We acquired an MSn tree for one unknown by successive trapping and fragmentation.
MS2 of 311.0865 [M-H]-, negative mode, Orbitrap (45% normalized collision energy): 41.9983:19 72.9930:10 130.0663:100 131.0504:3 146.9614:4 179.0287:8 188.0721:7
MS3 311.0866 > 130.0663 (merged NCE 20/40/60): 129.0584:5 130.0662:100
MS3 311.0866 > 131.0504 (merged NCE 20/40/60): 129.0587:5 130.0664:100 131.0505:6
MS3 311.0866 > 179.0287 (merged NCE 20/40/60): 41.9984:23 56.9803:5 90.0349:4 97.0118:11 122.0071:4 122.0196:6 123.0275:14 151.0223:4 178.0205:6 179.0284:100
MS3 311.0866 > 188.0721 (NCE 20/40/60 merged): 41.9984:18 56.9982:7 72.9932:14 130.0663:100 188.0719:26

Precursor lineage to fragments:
C17H15N2O2S- -(C8H7NO2S)-> C9H8N-
C17H15N2O2S- -(C8H8N2OS)-> C9H7O-
C17H15N2O2S- -(C9H8O)-> C8H7N2OS-
formula: C17H16N2O2S
smiles: Cc1ccc(CC(=O)Nc2cc(-c3ccc(C)s3)no2)cc1
name: 2-(4-METHYLPHENYL)-N-[3-(5-METHYLTHIOPHEN-2-YL)-1,2-OXAZOL-5-YL]ACETAMIDE
